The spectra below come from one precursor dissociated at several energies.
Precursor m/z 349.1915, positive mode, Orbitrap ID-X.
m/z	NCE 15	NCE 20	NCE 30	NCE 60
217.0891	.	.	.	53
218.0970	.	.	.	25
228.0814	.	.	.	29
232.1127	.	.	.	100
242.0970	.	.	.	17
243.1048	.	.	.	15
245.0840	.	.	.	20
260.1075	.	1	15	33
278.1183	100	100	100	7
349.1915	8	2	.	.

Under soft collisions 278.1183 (C18H16NO2+) leads; under hard collisions 232.1127 (C17H14N+) leads.
ADDUCT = [M+H]+
FRAGMENTS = 278.1183 C18H16NO2+; 260.1075 C18H14NO+; 245.0840 C17H11NO+; 243.1048 C18H13N+; 242.0970 C18H12N+; 232.1127 C17H14N+; 228.0814 C17H10N+; 218.0970 C16H12N+
FORMULA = C22H24N2O2
NAME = Acrivastine
SMILES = Cc1ccc(C(=CCN2CCCC2)c2cccc(C=CC(=O)O)n2)cc1
